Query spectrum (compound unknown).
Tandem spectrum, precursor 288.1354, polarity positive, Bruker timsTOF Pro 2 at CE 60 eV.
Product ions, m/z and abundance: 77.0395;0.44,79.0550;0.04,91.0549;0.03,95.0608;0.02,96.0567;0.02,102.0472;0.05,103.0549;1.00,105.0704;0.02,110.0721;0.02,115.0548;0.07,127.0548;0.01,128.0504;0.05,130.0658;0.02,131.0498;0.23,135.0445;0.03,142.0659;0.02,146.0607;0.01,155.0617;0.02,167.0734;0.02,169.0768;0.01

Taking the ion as [M+H]+, the neutral mass is 288.1354 - 1.0073 = 287.1281 Da.
My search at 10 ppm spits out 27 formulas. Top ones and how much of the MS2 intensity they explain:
C15H17N3O3 +3.9 ppm, 100%
C9H18N7O2P +7.5 ppm, 96%
C8H14FN9O2 +9.3 ppm, 100%
Tied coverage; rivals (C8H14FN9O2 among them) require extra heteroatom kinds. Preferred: C15H17N3O3, +3.9 ppm, RDBE 9.
Identify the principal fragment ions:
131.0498 C9H7O+, loss of C6H11N3O2
115.0548 C9H7+, loss of C6H11N3O3
103.0549 C8H7+, loss of C7H11N3O3
102.0472 C8H6+, loss of C7H12N3O3
77.0395 C6H5+, loss of C9H13N3O3; phenyl
Bond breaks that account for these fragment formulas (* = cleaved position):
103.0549 *CCc1ccccc1*
102.0472 *CCc1ccccc1*
77.0395 *c1ccccc1*
Spectrum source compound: CCn1cc(NC(=O)CCc2ccccc2C(=O)O)cn1, C15H17N3O3.
